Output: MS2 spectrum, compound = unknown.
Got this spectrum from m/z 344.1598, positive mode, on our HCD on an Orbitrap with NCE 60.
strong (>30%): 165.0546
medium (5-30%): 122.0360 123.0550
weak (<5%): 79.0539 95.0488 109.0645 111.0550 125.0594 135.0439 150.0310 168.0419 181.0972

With [M+H]+ as the ion type, we get M = 344.1598 - 1.0073 = 343.1525.
5 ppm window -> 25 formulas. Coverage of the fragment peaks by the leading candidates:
C13H22ClN7O2 +0.5 ppm, 98%
C18H21N3O4 -2.0 ppm, 100%
C11H18FN9O3 +2.5 ppm, 100%
C11H21N9O2S -4.0 ppm, 100%
Candidate C18H21N3O4 preferred (-2.0 ppm, RDBE 10); candidates such as C11H18FN9O3 achieve the same coverage only with more heteroatom kinds.
Diagnostic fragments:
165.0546 C9H9O3+, loss of C9H13N3O
123.0550 C6H7N2O+, loss of C12H15NO3
111.0550 C5H7N2O+, loss of C13H15NO3
109.0645 C7H9O+, loss of C11H13N3O3
Substructure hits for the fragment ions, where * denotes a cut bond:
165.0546 *C(=O)c1ccc(OC)cc1OC
123.0550 *Cn1nc(C)ccc1=O
111.0550 *n1nc(C)ccc1=O
It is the C18H21N3O4 compound drawn as COc1ccc(C(=O)N2CC(Cn3nc(C)ccc3=O)C2)c(OC)c1.
